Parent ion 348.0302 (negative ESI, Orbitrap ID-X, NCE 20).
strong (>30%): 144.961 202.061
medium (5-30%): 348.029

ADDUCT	[M-H]-
NEUTRAL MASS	349.0385
CANDIDATE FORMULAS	C7H8F5N7O2S (-1.6 ppm), C16H13Cl2N3O2 (-2.9 ppm), C10H10F2N5O5P (-3.7 ppm), C12H9Cl2N9 (+4.8 ppm); 62 CHNOPSFCl formulas within 5 ppm
FORMULA	C16H13Cl2N3O2
FRAGMENTS	202.061 C10H8N3O2-; 144.961 C6H3Cl2-
GROUPS	amide, benzene ring, pyridine, aryl chloride
SMILES	O=C(Nc1ccnc(NC(=O)C2CC2)c1)c1c(Cl)cccc1Cl
